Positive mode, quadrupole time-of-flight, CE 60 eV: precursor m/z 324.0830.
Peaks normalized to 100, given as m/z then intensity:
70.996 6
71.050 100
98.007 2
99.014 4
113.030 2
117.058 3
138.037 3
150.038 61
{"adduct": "[M+H]+", "neutral_mass": "323.0747", "precursor_ion": "C16H19ClNO2S+", "fragments": "150.038 C8H8NS+, 99.014 C4H5NS+, 71.050 C4H7O+", "formula": "C16H18ClNO2S", "rdbe": "8", "groups": "benzene ring, thiazole, aryl chloride", "smiles": "CCc1cc(OCc2csc(C3CCCO3)n2)ccc1Cl", "name": "4-[(4-chloro-3-ethylphenoxy)methyl]-2-(oxolan-2-yl)-1,3-thiazole"}
